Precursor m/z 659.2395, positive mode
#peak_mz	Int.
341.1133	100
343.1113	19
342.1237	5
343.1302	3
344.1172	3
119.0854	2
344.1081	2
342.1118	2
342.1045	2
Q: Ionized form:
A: [2M+Na]+
Q: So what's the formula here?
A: C16H19ClN4O
Q: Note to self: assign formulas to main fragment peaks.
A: 341.1133 C16H19ClN4NaO+
Q: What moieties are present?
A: amide, benzene ring, aryl chloride
Q: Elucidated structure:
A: Cc1n[nH]nc1C(=O)N(Cc1ccccc1Cl)C1CCCC1
Q: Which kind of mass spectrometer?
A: Bruker timsTOF Pro 2
Q: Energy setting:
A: 40 eV
Q: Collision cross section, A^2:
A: 255.1
